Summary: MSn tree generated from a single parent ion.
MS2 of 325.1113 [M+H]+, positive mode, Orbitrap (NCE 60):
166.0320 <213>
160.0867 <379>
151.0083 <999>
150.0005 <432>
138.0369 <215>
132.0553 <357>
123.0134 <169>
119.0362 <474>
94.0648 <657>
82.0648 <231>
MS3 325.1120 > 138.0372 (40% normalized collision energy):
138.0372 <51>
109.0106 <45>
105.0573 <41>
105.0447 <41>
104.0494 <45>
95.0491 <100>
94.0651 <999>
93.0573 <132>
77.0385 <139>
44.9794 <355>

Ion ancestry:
C17H17N4OS+ -(C10H9N3O)-> C7H8NS+
Formula: C17H16N4OS
Smiles: CSc1ccccc1NC(=O)c1ccc2nc(C3CC3)cn2n1
Name: 2-cyclopropyl-N-[2-(methylsulfanyl)phenyl]imidazo[1,2-b]pyridazine-6-carboxamide
